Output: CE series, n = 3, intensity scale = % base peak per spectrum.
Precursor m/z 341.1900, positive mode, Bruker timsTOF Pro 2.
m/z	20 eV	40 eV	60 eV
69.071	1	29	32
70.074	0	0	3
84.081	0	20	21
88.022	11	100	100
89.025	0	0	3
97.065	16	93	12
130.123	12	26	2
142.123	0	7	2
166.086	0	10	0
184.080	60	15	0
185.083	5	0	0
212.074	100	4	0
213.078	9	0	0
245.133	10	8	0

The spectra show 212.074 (C10H14NO2S+) as the strongest signal at low energy, with 88.022 (C3H6NS+) taking its place at high energy.
{"adduct": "[M+H]+", "fragments": "212.074 C10H14NO2S+, 184.080 C9H14NOS+, 130.123 C7H16NO+, 97.065 C6H9O+, 88.022 C3H6NS+, 84.081 C5H10N+, 69.071 C5H9+", "formula": "C17H28N2O3S", "smiles": "CCOC1CCN(C(=O)C2CSCN2C(=O)C2CCCC2)CC1"}
